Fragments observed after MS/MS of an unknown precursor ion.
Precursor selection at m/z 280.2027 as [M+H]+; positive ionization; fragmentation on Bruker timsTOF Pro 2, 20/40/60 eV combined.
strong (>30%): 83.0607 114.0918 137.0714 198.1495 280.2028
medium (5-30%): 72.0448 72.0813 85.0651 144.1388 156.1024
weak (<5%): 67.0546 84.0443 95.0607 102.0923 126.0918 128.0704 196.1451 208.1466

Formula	C15H25N3O2
Smiles	Cc1cnn(CCC(=O)N(C(C)C)C2CCOCC2)c1
